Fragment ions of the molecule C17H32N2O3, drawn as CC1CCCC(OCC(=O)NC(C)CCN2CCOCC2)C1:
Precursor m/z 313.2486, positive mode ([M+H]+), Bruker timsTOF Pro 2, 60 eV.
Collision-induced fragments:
HIGH, above 30% of base peak at m/z 100.076 [C5H10NO+] 102.056 [C4H8NO2+] 130.087 [C6H12NO2+].
MID, 5-30% at m/z 72.081 [C4H10N+] 97.102 [C7H13+].
Ion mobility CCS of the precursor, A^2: 183.9
